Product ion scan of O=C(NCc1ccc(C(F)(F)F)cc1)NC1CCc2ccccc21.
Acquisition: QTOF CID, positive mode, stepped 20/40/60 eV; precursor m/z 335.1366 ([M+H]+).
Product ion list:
[91.055[10] [C7H7+] 109.045[7] [C7H6F+] 115.055[22] [C9H7+] 117.070[100] [C9H9+] 159.042[38] [C8H6F3+] 219.075[47] [C9H10F3N2O+]]
CCS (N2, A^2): 175.5
